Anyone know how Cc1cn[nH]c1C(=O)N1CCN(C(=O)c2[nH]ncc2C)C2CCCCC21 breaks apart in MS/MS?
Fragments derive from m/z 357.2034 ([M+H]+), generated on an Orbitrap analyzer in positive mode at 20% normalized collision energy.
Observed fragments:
MZ: 126.0661; ab: 5
MZ: 151.0981; ab: 5
MZ: 152.0819; ab: 92
MZ: 172.0869; ab: 7
MZ: 206.1291; ab: 59
MZ: 231.1607; ab: 16
MZ: 232.1447; ab: 29
MZ: 249.1713; ab: 100
MZ: 259.1302; ab: 8
MZ: 277.1411; ab: 23
MZ: 357.2036; ab: 35
